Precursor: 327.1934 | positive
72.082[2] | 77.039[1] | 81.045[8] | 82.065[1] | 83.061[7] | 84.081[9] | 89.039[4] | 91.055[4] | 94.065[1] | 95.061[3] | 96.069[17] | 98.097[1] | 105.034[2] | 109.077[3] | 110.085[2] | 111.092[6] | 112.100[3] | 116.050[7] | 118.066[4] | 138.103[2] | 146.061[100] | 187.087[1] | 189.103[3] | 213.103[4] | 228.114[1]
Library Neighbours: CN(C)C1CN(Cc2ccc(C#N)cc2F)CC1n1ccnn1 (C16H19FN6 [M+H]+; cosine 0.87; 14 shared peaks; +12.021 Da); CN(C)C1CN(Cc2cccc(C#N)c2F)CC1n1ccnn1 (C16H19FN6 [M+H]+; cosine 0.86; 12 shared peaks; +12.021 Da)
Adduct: [M+H]+
Neutral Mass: 326.1855
Formula: C17H22N6O
Fragments: 146.061 C9H8NO+, 96.069 C5H8N2+, 84.081 C5H10N+
Diagnostic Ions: 91.055 = benzyl/tropylium
Name: 4-{[(3R,4S)-3-(dimethylamino)-4-(1H-1,2,3-triazol-1-yl)pyrrolidin-1-yl]methyl}-2-methoxybenzonitrile
Smiles: COc1cc(CN2CC(N(C)C)C(n3ccnn3)C2)ccc1C#N
Instrument: Bruker timsTOF Pro 2
Collision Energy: 40 eV
Ccs: 185.0
